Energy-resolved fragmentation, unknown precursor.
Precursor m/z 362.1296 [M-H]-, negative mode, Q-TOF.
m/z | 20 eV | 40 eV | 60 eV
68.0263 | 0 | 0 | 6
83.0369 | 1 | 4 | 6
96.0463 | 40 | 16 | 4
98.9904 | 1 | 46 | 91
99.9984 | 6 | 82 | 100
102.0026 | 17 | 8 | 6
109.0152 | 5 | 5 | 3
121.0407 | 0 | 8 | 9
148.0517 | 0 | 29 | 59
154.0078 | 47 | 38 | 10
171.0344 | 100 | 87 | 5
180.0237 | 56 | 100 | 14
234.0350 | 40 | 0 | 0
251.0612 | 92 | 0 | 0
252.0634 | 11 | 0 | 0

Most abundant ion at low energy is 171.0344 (C5H7N4OS-); at high energy it is 99.9984 (C2H2N3S-).
Which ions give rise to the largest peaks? 251.0612 C10H11N4O2S-, 234.0350 C10H8N3O2S-, 180.0237 C7H6N3OS-, 171.0344 C5H7N4OS-, 154.0078 C5H4N3OS-, 148.0517 C7H6N3O-, 102.0026 C3H4NOS-, 99.9984 C2H2N3S-
Best-fit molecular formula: C16H21N5O3S
Proposed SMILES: CC(Sc1nncn1Cc1ccco1)C(=O)NC(=O)NC1CCCC1
